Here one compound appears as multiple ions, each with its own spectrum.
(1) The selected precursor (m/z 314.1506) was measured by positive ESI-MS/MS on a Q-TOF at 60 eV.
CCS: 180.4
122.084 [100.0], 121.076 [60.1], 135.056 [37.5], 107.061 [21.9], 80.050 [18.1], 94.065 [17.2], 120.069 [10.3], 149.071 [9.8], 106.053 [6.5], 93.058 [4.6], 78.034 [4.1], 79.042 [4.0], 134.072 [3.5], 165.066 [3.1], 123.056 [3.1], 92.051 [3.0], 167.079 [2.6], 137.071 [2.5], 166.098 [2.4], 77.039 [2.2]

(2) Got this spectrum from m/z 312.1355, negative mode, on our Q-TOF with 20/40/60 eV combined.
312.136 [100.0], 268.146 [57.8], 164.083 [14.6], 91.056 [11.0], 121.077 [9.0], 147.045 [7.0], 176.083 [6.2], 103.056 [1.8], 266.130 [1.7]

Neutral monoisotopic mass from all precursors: 313.1433 from 314.1506 as [M+H]+; 313.1428 from 312.1355 as [M-H]-.
Q: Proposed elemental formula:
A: C17H19N3O3
Q: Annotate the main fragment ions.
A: from the [M-H]- precursor, 268.146 C16H18N3O-; 164.083 C8H10N3O-; 147.045 C9H7O2-; 121.077 C7H9N2-; 91.056 C7H7-
Q: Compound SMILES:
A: CN(C)c1ccc(C(=O)NC(Cc2ccccc2)C(=O)O)cn1
